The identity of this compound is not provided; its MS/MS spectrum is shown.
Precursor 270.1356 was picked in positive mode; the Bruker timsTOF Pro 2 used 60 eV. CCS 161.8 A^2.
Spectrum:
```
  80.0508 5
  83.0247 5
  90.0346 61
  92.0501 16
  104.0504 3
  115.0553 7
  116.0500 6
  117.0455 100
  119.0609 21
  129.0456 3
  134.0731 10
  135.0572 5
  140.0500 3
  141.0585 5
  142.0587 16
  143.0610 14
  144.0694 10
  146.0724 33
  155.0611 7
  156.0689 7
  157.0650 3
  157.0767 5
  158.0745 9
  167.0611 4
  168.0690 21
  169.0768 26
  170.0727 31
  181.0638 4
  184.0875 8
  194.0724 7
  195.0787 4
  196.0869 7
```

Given [M+H]+, one obtains M = 270.1356 - 1.0073 = 269.1283 Da.
Q: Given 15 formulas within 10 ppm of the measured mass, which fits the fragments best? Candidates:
C6H17ClFN9 +1.4 ppm, 40%
C11H16FN5O2 -1.8 ppm, 71%
C14H15N5O +2.5 ppm, 92%
C12H20N3O2P -3.7 ppm, 69%
Most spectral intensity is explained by C14H15N5O; it sits at +2.5 ppm with RDBE 10.
Assign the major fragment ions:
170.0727 C10H8N3+, loss of C4H8N2O
169.0768 C11H9N2+, loss of C3H7N3O
168.0690 C11H8N2+, loss of C3H8N3O
146.0724 C8H8N3+, loss of C6H8N2O
119.0609 C7H7N2+, loss of C7H9N3O
117.0455 C7H5N2+, loss of C7H11N3O
90.0346 C6H4N+, loss of C8H12N4O
Fragment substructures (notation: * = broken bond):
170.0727 *c1ccnc(N2CCC(*)C2)c1C#N
119.0609 *c1nccc(C)c1C#N
117.0455 *c1nccc(C)c1C#N
90.0346 *c1nccc(C)c1*
The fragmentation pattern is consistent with Cc1noc(C2CCN(c3nccc(C)c3C#N)C2)n1, formula C14H15N5O.
